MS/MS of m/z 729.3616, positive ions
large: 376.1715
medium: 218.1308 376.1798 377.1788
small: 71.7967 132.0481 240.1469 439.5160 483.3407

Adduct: [2M+Na]+
Formula: C19H23N5O2
Precursor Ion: C38H46N10NaO4+
Rdbe: 11
Groups: amide, methoxy, pyridine, pyrrolidine, imidazole
Smiles: COC1CC(c2nc(C)c(C)[nH]2)N(C(=O)Cc2c[nH]c3ncccc23)C1
Instrument: Bruker timsTOF Pro 2
Collision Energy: 60 eV
